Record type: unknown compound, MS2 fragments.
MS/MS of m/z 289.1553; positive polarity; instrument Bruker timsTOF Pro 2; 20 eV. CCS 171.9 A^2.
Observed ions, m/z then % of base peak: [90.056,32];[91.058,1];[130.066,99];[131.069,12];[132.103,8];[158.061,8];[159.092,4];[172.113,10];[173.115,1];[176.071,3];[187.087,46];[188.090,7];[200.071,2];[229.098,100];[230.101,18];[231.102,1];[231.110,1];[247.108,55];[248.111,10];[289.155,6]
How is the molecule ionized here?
[M+H]+
Best-fit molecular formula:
C16H20N2O3
Connectivity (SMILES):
CC(C)OC(=O)CCNC(=O)Cc1c[nH]c2ccccc12
